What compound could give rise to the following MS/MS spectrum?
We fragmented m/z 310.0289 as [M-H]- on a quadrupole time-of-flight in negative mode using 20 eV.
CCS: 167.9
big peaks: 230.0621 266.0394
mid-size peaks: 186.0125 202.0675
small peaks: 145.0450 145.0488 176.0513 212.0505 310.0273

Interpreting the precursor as [M-H]- gives M = 310.0289 + 1.0073, i.e. 311.0362 Da.
Mass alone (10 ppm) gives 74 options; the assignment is C14H11ClFNO4, error +0.4 ppm, RDBE 9.
Main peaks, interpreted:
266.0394 C13H10ClFNO2-, loss of carbon dioxide (CO2)
230.0621 C13H9FNO2-, loss of CHClO2
202.0675 C12H9FNO-, loss of C2HClO3
186.0125 C8H6ClFNO-, loss of C6H4O3
Interpreted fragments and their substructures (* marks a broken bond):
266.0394 *c1ccc(CNC(=O)c2cc(C)c(F)cc2Cl)o1
230.0621 *c1ccc(CNC(=O)c2cc(C)c(F)cc2*)o1
186.0125 *NC(=O)c1cc(C)c(F)cc1Cl
Spectrum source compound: Cc1cc(C(=O)NCc2ccc(C(=O)O)o2)c(Cl)cc1F, C14H11ClFNO4.
